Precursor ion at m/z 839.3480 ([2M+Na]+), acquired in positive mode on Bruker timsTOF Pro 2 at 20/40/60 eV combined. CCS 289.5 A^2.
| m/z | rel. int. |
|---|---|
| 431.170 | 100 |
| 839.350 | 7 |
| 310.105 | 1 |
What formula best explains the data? C22H24N4O4. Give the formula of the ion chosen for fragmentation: C44H48N8NaO8+.
